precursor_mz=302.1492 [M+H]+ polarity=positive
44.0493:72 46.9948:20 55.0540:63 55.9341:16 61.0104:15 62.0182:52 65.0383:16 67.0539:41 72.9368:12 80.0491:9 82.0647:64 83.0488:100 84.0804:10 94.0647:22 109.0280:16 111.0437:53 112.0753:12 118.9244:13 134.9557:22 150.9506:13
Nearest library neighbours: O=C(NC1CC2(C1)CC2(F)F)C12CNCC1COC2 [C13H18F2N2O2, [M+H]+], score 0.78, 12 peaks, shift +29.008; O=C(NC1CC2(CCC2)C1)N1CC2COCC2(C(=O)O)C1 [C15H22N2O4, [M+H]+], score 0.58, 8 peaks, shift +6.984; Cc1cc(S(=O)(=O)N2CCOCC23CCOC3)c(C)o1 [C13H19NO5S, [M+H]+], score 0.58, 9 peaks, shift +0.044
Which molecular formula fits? C16H19N3O3
Assigned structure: CCOc1ccc(-c2noc(C34CNCC3COC4)n2)cc1
Instrument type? Orbitrap ID-X
Collision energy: NCE 60%
